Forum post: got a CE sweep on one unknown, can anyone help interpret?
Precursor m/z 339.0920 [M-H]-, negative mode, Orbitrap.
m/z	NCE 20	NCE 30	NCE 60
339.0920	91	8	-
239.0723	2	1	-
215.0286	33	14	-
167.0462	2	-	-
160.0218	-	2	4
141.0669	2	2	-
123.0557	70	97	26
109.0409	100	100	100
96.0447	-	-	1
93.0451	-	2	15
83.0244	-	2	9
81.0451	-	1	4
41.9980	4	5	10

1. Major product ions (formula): 215.0286 C11H7N2OS-; 123.0557 C6H7N2O-; 109.0409 C5H5N2O-; 93.0451 C5H5N2-; 41.9980 CNO-
2. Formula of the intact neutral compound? C17H16N4O2S
3. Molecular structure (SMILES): Cc1cc(=O)n(CC(=O)NCc2cccnc2-c2cccs2)cn1
